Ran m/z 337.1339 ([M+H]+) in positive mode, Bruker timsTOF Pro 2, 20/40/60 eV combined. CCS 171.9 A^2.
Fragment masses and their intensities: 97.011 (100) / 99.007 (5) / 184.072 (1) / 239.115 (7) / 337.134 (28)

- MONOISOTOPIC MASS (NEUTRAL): 336.1256
- Seeing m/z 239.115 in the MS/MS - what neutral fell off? C5H6S
- What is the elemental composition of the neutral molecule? C15H20N4O3S
- Compute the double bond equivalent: 8
- Substructures: amide; imide; tertiary amine; urea; thiophene
- Assigned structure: O=C(CN1C(=O)CNC1=O)N1CCCN(Cc2cccs2)CC1
